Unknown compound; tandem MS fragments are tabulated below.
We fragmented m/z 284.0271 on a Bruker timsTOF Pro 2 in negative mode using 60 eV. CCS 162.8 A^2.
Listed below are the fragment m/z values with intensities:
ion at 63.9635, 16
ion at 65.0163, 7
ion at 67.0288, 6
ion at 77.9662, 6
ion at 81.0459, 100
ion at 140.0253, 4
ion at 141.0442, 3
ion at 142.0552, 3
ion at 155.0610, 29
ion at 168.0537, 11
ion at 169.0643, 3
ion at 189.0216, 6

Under [M-H]-, neutral M equals 284.0271 + 1.0073 = 285.0344 Da.
44 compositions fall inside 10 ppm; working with C11H12ClN3O2S (+1.8 ppm; RDBE 7).
Assign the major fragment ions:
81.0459 C4H5N2-, loss of C7H6ClNO2S
77.9662 NO2S-, loss of C11H11ClN2
67.0288 C3H3N2-, loss of C8H8ClNO2S
63.9635 O2S-, loss of C11H11ClN3
Answer: C11H12ClN3O2S, Cc1ccc(NS(=O)(=O)c2cnn(C)c2)cc1Cl
